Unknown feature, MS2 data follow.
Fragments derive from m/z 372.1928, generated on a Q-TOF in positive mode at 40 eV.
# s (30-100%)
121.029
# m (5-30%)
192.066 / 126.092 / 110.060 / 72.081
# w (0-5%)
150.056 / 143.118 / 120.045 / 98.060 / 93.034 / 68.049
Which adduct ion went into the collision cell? [M+H]+. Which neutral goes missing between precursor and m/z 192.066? C10H16N2O. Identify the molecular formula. C20H25N3O4. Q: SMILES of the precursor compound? Cc1noc(C)c1COc1ccc(C(=O)NCCC(=O)N2CCCC2)cc1.
